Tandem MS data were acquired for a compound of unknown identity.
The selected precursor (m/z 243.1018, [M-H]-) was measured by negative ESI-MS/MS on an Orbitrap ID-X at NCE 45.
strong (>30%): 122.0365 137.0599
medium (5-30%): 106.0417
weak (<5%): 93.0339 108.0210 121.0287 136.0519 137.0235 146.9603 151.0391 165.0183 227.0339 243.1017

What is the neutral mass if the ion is [M-H]-? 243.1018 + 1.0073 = 244.1091 Da.
Accurate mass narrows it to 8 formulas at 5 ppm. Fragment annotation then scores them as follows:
C9H17N4O2P +0.7 ppm, 96%
C8H13FN6O2 +2.8 ppm, 96%
C15H16O3 -3.6 ppm, 97%
Preferred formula C15H16O3 -- -3.6 ppm, RDBE 8, strongest fragment support.
Consistent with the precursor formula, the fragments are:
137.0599 C8H9O2-, loss of C7H6O
122.0365 C7H6O2-, loss of C8H9O
106.0417 C7H6O-, loss of C8H9O2
93.0339 C6H5O-, loss of C9H10O2
Cleavage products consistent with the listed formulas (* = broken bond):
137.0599 *Cc1cc(O)cc(OC)c1
122.0365 *c1cc(O)cc(OC)c1
106.0417 *Cc1ccccc1O
93.0339 *c1ccccc1O
Matched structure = Batatasin IV, C15H16O3, COc1cc(O)cc(CCc2ccccc2O)c1
Biosynthetic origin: Shikimates and Phenylpropanoids; Stilbenoids; Monomeric stilbenes
